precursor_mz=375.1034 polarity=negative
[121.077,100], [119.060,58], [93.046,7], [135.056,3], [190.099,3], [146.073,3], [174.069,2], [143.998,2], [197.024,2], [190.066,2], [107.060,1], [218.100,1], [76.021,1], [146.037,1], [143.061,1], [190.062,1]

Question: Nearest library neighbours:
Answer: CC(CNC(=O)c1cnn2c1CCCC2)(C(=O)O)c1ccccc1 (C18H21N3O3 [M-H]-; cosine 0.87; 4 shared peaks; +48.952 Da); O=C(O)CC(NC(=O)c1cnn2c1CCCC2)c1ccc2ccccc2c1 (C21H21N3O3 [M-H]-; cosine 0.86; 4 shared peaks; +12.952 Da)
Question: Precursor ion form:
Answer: [M-H]-
Question: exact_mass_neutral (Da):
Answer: 376.1102
Question: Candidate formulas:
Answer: C16H25O6PS (-0.7 ppm), C18H18ClFN4O2 (+1.2 ppm), C17H23F2O3PS (+8.8 ppm); 132 CHNOPSFCl formulas within 10 ppm
Question: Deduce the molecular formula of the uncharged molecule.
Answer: C18H18ClFN4O2
Question: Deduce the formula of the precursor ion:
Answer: C18H17ClFN4O2-
Question: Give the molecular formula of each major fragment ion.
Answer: 121.077 C7H9N2-; 119.060 C7H7N2-; 93.046 C5H5N2-
Question: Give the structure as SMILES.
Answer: O=C(NC1CCN(c2ccc(F)c(Cl)c2)C1=O)c1cnn2c1CCCC2
Question: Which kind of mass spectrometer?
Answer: Bruker timsTOF Pro 2
Question: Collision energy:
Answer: 60 eV
Question: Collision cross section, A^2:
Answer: 194.6
